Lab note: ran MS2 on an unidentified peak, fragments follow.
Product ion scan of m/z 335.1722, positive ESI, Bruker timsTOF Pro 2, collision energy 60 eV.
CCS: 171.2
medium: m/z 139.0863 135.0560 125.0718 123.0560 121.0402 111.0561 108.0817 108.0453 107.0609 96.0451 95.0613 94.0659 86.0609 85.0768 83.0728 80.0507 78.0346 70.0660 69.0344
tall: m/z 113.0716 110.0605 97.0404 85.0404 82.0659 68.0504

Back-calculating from [M+H]+, 335.1722 - 1.0073 yields a neutral mass of 334.1649 Da.
34 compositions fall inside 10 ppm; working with C16H22N4O4 (+2.4 ppm; RDBE 8).
Annotated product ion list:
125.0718 C6H9N2O+, loss of C10H14N2O3
113.0716 C5H9N2O+, loss of C11H14N2O3
110.0605 C6H8NO+, loss of C10H15N3O3
97.0404 C4H5N2O+, loss of C12H18N2O3
85.0404 C3H5N2O+, loss of C13H18N2O3
82.0659 C5H8N+, loss of C11H15N3O4
68.0504 C4H6N+, loss of C12H17N3O4
So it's CCn1cc(OC2COCC2NC(=O)Cc2c(C)noc2C)cn1, which fits C16H22N4O4.
